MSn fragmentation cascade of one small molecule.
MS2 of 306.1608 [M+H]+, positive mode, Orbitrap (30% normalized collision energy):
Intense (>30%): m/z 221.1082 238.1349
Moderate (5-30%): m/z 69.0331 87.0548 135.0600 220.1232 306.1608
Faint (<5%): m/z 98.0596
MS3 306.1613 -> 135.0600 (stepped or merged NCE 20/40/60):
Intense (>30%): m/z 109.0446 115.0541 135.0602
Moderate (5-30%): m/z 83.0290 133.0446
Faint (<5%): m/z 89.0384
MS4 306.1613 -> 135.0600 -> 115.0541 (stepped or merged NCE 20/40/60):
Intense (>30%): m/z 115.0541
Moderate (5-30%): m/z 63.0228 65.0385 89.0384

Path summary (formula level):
C16H21FN3O2+ -(C7H13N3O2)-> C9H8F+ -(FH)-> C9H7+
1. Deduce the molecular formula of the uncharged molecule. C16H20FN3O2
2. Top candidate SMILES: O=C(NCC(Cc1cccc(F)c1)N1CCNC1=O)C1CC1
